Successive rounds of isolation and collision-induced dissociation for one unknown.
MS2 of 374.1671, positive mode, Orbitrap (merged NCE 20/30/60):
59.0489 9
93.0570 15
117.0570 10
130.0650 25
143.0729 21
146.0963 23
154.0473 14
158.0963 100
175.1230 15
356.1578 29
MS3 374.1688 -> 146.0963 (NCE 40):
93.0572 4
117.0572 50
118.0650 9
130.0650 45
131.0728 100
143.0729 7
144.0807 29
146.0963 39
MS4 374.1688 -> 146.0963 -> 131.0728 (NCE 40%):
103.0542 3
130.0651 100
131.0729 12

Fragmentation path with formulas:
C17H23F3N3O3+ -(C7H11F3N2O3)-> C10H12N+ -(CH3)-> C9H9N+
What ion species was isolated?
[M+H]+
Which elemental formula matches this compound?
C17H22F3N3O3
In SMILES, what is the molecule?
CC(C)(NC(=O)C(F)(F)F)C(=O)N1CCC(O)(Cc2ccccn2)CC1
